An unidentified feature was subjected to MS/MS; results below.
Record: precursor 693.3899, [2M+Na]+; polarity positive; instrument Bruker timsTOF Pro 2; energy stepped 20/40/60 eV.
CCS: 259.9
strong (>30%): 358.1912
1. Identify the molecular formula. C18H26FN3O2
2. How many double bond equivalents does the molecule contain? 7
3. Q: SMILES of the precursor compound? CC1CCCCC1NC(=O)NCC(=O)NCCc1ccc(F)cc1
4. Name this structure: N-[2-(4-fluorophenyl)ethyl]-2-{[(2-methylcyclohexyl)carbamoyl]amino}acetamide
